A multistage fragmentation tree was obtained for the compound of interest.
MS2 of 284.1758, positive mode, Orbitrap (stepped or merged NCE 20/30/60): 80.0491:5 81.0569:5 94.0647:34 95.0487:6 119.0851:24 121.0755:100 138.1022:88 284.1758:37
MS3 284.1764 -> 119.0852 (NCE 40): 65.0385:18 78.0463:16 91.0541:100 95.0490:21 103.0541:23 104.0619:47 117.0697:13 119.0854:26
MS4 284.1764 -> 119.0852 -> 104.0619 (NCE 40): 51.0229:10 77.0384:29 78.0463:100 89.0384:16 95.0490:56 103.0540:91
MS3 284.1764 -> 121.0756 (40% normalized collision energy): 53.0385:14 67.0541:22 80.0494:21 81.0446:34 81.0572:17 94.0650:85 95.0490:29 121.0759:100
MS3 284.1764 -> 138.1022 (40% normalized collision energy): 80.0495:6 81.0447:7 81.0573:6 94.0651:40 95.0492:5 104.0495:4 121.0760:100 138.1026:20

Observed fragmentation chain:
C17H22N3O+ -(C8H11N3O)-> C9H11+ -(CH3)-> C8H8+
C17H22N3O+ -(C10H13NO)-> C7H9N2+
C17H22N3O+ -(C10H10O)-> C7H12N3+
{"adduct": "[M+H]+", "formula": "C17H21N3O", "smiles": "CCc1cccc(CC(=O)NC2CCc3[nH]ncc3C2)c1"}
